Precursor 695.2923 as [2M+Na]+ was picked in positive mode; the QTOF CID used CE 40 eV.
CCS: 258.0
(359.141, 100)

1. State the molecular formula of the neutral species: C17H24N2O3S
